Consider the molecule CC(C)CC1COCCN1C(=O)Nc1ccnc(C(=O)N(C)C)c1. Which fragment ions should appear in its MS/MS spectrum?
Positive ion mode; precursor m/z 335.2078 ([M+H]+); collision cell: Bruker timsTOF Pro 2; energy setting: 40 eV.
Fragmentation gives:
(83.086, 38), (88.040, 35), (114.055, 47), (119.024, 853), (137.035, 60), (144.139, 54), (147.019, 616), (165.030, 46), (192.077, 1000)
Collision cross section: 186.8
